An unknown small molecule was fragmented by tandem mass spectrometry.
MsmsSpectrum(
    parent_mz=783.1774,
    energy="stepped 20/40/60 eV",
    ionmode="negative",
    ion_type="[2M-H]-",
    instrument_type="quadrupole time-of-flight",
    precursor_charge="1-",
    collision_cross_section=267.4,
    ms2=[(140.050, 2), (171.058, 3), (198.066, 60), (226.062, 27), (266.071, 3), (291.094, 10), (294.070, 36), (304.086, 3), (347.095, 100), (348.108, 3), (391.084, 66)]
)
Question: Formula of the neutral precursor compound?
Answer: C20H13FN4O4
Question: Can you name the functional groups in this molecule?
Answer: carboxylic acid; lactam; benzene ring; aryl fluoride
Question: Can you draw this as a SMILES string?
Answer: C1(=O)CCC2(C(=O)O)N1c1ccccc1-c1nc(=O)c(-c3ccc(F)cc3)nn12
